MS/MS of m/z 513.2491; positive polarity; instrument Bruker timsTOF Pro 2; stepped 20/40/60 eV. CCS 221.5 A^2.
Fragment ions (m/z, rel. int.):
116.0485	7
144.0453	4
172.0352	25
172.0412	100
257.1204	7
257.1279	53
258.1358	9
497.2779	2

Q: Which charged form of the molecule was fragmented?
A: [2M+H]+
Q: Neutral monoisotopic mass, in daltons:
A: 256.1212
Q: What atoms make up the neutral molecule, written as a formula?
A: C15H16N2O2
Q: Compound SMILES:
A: O=C(c1cccc2ccc(O)nc12)N1CCCCC1
